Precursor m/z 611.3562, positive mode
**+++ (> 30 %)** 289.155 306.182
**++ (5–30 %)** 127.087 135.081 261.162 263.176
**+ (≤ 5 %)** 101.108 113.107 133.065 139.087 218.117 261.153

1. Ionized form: [2M+H]+
2. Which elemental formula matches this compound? C16H23N3O3
3. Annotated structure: CCc1ccccc1OCC(=O)N1CCCN(C(N)=O)CC1
4. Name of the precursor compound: 4-[2-(2-ethylphenoxy)acetyl]-1,4-diazepane-1-carboxamide
5. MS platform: Bruker timsTOF Pro 2
6. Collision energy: 20/40/60 eV combined
7. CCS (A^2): 233.3
